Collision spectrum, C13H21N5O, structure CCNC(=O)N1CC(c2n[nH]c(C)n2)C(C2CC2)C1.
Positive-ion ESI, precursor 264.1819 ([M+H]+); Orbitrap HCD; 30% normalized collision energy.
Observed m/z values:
67.0541 (3, C5H7+), 84.0555 (5, C3H6N3+), 95.0491 (2, C6H7O+), 110.0713 (8, C5H8N3+), 110.0964 (3, C7H12N+), 134.0712 (2, C7H8N3+), 148.0870 (5, C8H10N3+), 151.0979 (3, C7H11N4+), 162.1026 (45, C9H12N3+), 163.1104 (7, C9H13N3+), 164.1183 (12, C9H14N3+), 174.1028 (3, C10H12N3+), 176.1184 (32, C10H14N3+), 190.0975 (41, C10H12N3O+), 191.1292 (4, C10H15N4+), 193.1449 (25, C10H17N4+), 219.1243 (100, C11H15N4O+), 264.1819 (4, C13H22N5O+)
